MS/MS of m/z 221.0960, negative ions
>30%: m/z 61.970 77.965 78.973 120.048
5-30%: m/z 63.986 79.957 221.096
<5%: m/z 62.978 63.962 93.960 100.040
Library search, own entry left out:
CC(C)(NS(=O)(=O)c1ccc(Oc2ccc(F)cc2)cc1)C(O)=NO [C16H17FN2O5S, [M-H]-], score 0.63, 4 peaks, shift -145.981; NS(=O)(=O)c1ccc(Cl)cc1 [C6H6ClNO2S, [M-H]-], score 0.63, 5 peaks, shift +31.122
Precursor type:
[M-H]-
Formula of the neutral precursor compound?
C8H18N2O3S
Molecule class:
Organic acids and derivatives > Carboxylic acids and derivatives > Amino acids, peptides, and analogues
SMILES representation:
CCCCS(=N)(=O)CCC(N)C(=O)O
MS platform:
Orbitrap ID-X
Energy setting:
20% (normalized)
